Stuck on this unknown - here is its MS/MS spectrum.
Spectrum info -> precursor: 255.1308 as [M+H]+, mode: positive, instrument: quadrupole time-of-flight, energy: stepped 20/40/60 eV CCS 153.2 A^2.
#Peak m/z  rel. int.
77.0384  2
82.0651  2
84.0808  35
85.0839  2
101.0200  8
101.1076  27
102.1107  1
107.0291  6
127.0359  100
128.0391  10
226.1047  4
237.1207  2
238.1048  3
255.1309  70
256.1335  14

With [M+H]+ as the ion type, we get M = 255.1308 - 1.0073 = 254.1235.
Accurate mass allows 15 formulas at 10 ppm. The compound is C13H16F2N2O (+1.8 ppm, 6 rings plus double bonds).
Subformula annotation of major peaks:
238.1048 C13H14F2NO+, loss of ammonia (H3N)
226.1047 C12H14F2NO+, loss of CH3N
127.0359 C7H5F2+, loss of C6H12N2O
107.0291 C7H4F+, loss of C6H13FN2O
101.1076 C5H13N2+, loss of C8H4F2O
84.0808 C5H10N+, loss of C8H7F2NO
Structural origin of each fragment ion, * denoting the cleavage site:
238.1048 *CC1CCN(C(=O)Cc2c(F)cccc2F)C1
226.1047 *C1CCN(C(=O)Cc2c(F)cccc2F)C1
127.0359 *Cc1c(F)cccc1F
101.1076 *N1CCC(CN)C1
Final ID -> O=C(Cc1c(F)cccc1F)N1CCC(CN)C1 | C13H16F2N2O
